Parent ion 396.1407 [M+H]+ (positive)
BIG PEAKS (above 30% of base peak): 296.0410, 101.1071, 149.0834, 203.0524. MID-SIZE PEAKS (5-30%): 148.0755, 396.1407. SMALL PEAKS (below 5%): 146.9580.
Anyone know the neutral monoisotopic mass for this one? 395.1337
Possible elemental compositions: C18H25N3O3S2 (-0.8 ppm), C13H28F2NO6PS (-2.2 ppm), C11H28ClFN5O3PS (+2.8 ppm), C12H22ClF4N5O3 (-3.3 ppm), C10H24ClF2N7O3S (+4.1 ppm); 66 CHNOPSFCl formulas within 5 ppm
Give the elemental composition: C18H25N3O3S2
Ring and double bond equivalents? 8
Molecular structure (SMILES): COc1ccc(C(CNS(=O)(=O)c2cccs2)N2CCN(C)CC2)cc1
Instrument: Orbitrap ID-X
Energy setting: NCE 20%
